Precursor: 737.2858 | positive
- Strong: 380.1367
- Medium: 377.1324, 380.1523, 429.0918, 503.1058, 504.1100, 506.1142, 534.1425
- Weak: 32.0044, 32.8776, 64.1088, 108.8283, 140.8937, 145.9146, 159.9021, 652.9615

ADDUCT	[2M+Na]+
FORMULA	C16H21F2N3O4
PRECURSOR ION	C32H42F4N6NaO8+
GROUPS	amide; carbamate; pyridine; piperidine
SMILES	CNC(=O)OCC1CCCCN1C(=O)c1cccc(OCC(F)F)n1
INSTRUMENT	Bruker timsTOF Pro 2
COLLISION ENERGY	20 eV
CCS	247.8
